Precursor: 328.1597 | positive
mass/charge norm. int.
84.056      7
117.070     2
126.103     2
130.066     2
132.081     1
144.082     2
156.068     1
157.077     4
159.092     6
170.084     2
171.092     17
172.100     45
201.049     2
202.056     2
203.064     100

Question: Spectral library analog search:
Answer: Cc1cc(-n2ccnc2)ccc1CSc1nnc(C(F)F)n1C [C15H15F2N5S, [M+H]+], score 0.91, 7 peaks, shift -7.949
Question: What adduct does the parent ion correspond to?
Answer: [M+H]+
Question: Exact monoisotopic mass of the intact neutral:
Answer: 327.1518
Question: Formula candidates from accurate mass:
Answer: C13H24ClF2N3O2 (-0.3 ppm), C17H21N5S (+2.0 ppm), C13H27ClFN3OS (-7.1 ppm), C11H26ClN5O2S (+8.7 ppm); 35 CHNOPSFCl formulas within 10 ppm
Question: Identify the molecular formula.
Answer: C17H21N5S
Question: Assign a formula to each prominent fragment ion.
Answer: 203.064 C11H11N2S+, 172.100 C11H12N2+, 171.092 C11H11N2+, 159.092 C10H11N2+, 84.056 C3H6N3+
Question: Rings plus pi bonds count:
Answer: 10
Question: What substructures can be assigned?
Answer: thioether; benzene ring; imidazole
Question: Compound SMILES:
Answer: Cc1cc(-n2ccnc2)ccc1CSc1nnc(C)n1C(C)C
Question: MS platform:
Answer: Bruker timsTOF Pro 2
Question: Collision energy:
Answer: 40 eV
Question: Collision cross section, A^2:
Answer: 177.9
